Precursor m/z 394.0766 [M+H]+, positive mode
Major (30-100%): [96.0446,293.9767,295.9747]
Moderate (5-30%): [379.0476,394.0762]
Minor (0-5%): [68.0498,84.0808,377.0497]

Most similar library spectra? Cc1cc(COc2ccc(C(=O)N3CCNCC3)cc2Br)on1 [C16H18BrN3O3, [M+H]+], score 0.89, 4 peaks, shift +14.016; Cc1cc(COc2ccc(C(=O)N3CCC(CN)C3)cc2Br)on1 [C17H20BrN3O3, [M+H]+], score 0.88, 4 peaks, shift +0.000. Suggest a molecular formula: C17H20BrN3O3. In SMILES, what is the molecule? c1c(C)noc1COc1ccc(C(=O)N2CCC(N)CC2)cc1Br. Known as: 1-{3-bromo-4-[(3-methyl-1,2-oxazol-5-yl)methoxy]benzoyl}piperidin-4-amine. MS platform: Bruker timsTOF Pro 2. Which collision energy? 20/40/60 eV combined. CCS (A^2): 188.4.
